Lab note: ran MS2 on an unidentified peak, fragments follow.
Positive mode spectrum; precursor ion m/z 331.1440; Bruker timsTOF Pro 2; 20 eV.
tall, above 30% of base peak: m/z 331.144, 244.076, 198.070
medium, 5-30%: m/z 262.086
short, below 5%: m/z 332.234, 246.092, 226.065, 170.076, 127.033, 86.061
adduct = [M+H]+
formula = C13H22N4O4S
smiles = C1CN(S(=O)(=O)c2c(C)nn(CC(=O)N(C)C)c2C)CCO1
